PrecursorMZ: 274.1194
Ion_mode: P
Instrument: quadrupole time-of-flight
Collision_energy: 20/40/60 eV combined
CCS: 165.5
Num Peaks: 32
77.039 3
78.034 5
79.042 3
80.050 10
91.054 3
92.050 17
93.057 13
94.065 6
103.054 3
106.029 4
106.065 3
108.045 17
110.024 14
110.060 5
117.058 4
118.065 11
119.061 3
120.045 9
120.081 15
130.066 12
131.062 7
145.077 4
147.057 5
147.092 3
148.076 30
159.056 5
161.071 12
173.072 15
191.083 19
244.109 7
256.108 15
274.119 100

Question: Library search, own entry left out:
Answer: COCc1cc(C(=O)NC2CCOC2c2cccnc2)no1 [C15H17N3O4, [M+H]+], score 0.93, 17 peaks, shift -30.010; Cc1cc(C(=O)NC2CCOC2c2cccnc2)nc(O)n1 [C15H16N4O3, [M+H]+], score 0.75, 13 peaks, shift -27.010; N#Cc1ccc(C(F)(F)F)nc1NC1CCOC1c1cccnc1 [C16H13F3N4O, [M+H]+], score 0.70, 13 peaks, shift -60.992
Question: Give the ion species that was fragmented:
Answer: [M+H]+
Question: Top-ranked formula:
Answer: C14H15N3O3
Question: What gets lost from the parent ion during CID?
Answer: H2O (water) to 256.108
Question: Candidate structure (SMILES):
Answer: Cc1cc(C(=O)NC2CCOC2c2cccnc2)no1
